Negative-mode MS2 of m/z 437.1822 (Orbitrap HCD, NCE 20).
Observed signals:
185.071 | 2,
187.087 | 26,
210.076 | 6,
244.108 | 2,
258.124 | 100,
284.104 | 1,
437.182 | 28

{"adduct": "[M-H]-", "precursor_ion": "C23H25N4O5-", "fragments": "258.124 C14H16N3O2-", "formula": "C23H26N4O5", "rdbe": "13", "groups": "amide; methoxy; benzene ring", "smiles": "CCNC(=O)CCc1nc2ccccc2n(CC(=O)Nc2cc(OC)cc(OC)c2)c1=O", "name": "3-(4-{[(3,5-DIMETHOXYPHENYL)CARBAMOYL]METHYL}-3-OXO-3,4-DIHYDROQUINOXALIN-2-YL)-N-ETHYLPROPANAMIDE"}
